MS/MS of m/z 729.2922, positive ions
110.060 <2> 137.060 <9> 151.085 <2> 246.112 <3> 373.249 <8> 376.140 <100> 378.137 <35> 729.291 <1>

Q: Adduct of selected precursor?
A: [2M+Na]+
Q: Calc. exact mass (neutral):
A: 353.1506
Q: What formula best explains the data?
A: C17H24ClN3O3
Q: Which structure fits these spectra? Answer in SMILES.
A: CCOc1ccc(Cl)cc1CCNC(=O)N1CCCN(C)C(=O)C1
Q: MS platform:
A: Bruker timsTOF Pro 2
Q: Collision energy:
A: stepped 20/40/60 eV
Q: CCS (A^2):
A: 259.9
